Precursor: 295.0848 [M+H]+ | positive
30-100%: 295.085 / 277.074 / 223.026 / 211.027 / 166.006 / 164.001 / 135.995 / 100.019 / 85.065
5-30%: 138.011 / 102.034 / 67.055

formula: C14H15ClN2O3
precursor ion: C14H16ClN2O3+
fragments: 166.006 C8H5ClNO+, 135.995 C7H3ClN+, 85.065 C5H9O+
smiles: N#Cc1ccc(OCC(=O)NCC2CCCO2)cc1Cl
instrument: Bruker timsTOF Pro 2
collision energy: 20/40/60 eV combined
ccs: 175.2
